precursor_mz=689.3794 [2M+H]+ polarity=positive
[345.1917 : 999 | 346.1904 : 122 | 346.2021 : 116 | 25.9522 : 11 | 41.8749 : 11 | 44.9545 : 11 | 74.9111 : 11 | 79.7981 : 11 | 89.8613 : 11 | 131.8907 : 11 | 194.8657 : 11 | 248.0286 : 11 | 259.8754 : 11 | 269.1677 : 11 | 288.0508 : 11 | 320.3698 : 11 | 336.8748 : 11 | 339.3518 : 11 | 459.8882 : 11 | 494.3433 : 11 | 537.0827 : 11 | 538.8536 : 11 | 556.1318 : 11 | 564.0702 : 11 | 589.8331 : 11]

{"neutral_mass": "344.1848", "formula": "C18H24N4O3", "precursor_ion": "C36H49N8O6+", "instrument": "Bruker timsTOF Pro 2", "collision_energy": "20 eV", "ccs": "251.8"}
